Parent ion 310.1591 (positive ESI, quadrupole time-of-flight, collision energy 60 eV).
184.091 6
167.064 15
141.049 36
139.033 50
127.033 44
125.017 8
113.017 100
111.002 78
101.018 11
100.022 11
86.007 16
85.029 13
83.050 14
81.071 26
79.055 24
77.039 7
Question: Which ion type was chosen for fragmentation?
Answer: [M+H]+
Question: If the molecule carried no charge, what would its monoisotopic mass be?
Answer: 309.1511
Question: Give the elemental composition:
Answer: C15H23N3O2S
Question: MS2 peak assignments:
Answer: 141.049 C6H9N2S+; 139.033 C6H7N2S+; 127.033 C5H7N2S+; 113.017 C4H5N2S+; 111.002 C4H3N2S+; 86.007 C3H4NS+; 81.071 C6H9+; 79.055 C6H7+
Question: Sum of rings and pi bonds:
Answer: 6
Question: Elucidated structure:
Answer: O=C(CC1CCCOC1)N1CCCN(c2nccs2)CC1
